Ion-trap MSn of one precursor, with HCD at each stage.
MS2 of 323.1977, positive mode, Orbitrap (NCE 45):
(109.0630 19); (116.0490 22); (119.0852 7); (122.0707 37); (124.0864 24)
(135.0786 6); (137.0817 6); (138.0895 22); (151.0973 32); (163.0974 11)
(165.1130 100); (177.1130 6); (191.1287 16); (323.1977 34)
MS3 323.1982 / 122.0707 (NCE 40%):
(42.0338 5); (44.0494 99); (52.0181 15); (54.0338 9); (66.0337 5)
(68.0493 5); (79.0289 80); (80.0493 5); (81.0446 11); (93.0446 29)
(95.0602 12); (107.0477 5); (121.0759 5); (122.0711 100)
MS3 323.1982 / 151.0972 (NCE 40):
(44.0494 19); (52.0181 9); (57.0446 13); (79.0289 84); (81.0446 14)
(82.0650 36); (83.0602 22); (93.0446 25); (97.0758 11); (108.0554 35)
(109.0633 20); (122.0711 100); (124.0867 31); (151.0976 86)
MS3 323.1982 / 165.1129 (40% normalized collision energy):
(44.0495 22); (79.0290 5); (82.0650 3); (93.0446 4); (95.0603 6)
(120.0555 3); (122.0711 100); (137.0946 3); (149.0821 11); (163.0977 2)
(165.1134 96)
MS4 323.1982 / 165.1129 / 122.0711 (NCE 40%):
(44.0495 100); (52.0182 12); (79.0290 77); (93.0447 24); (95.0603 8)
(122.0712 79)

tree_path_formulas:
C18H23N6+, minus C12H15N3 gives C6H8N3+
C18H23N6+, minus C11H12N2 gives C7H11N4+
C18H23N6+, minus C10H10N2 gives C8H13N4+, minus C2H5N gives C6H8N3+
adduct	[M+H]+
formula	C18H22N6
smiles	CN(C)c1ccc(N2CCN(Cc3ccc(C#N)cc3)CC2)nn1
